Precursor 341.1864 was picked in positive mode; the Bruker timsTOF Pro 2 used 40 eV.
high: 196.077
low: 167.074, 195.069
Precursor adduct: [M+H]+. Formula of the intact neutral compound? C20H24N2O3. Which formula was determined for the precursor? C20H25N2O3+. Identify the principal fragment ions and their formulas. 196.077 C13H10NO+. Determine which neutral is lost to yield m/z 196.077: C7H15NO2. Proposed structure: C(NC(=O)c1ccccc1Nc1ccccc1)C1(CCO)CCOC1.
